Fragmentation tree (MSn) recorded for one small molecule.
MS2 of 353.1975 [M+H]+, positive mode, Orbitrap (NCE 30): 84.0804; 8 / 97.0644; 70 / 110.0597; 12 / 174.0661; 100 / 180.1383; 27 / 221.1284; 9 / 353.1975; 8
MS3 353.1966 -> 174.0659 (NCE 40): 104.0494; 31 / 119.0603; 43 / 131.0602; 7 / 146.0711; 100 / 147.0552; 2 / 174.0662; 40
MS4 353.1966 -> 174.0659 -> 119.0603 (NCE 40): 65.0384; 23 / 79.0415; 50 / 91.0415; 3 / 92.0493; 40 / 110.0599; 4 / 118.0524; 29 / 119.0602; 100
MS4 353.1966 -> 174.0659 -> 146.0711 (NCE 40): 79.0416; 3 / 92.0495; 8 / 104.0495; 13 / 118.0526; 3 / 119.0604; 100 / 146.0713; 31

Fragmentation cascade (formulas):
C20H25N4O2+ -(C11H17NO)-> C9H8N3O+ -(C2HNO)-> C7H7N2+
C20H25N4O2+ -(C11H17NO)-> C9H8N3O+ -(CO)-> C8H8N3+
1. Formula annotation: C20H24N4O2
2. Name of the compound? 2-{[1-(2,2-dimethylcyclopropanecarbonyl)piperidin-4-yl]oxy}-5-(pyridin-4-yl)pyrimidine
3. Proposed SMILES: CC1(C)CC1C(=O)N1CCC(Oc2ncc(-c3ccncc3)cn2)CC1
